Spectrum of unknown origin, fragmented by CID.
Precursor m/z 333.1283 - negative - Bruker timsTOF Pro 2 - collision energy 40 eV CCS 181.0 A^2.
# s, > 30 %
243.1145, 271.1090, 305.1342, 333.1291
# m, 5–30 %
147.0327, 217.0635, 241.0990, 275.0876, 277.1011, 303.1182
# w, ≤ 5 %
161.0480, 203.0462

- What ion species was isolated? [M-H]-
- Parent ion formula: C17H21N2O3S-
- Assign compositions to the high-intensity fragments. 305.1342 C16H21N2O2S-; 303.1182 C16H19N2O2S-; 277.1011 C14H17N2O2S-; 275.0876 C14H15N2O2S-; 271.1090 C15H15N2O3-; 243.1145 C14H15N2O2-; 241.0990 C14H13N2O2-; 147.0327 C8H5NO2-
- Which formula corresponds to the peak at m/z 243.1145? C14H15N2O2-
- What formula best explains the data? C17H22N2O3S
- RDBE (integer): 8
- Any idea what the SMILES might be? CCSC1CCCCN(C(=O)c2ccc3c(c2)OCC(=O)N3)C1
- Which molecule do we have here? 7-[3-(ethylsulfanyl)azepane-1-carbonyl]-3,4-dihydro-2H-1,4-benzoxazin-3-one
